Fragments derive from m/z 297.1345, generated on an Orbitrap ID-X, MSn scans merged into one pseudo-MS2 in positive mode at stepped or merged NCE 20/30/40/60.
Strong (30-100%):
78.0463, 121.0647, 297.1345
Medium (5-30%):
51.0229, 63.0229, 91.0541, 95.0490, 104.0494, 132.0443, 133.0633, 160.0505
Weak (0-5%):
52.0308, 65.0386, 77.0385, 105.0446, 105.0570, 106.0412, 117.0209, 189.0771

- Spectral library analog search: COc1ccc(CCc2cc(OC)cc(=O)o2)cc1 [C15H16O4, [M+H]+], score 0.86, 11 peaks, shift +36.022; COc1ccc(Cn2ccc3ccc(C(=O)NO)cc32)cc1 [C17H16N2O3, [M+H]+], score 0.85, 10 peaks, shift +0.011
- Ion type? [M+H]+
- Neutral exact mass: 296.1273
- Candidate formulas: C16H16N4O2 (-0.3 ppm), C13H20ClF3N2 (+1.7 ppm), C13H25FO2S2 (-2.6 ppm), C13H22F2O3S (+4.9 ppm); 17 CHNOPSFCl formulas within 5 ppm
- Molecular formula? C16H16N4O2
- Fragment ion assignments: 160.0505 C8H6N3O+, 121.0647 C8H9O+, 78.0463 C6H6+
- Assign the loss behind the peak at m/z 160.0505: C8H11NO
- Are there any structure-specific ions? 121.0647 = methoxybenzyl, 91.0541 = benzyl/tropylium, 77.0385 = phenyl
- Translate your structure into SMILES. COc1ccc(CNC(=O)c2ccc3c(c2)nnn3C)cc1
- Exam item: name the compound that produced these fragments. N-[(4-METHOXYPHENYL)METHYL]-1-METHYL-1H-1,2,3-BENZOTRIAZOLE-5-CARBOXAMIDE
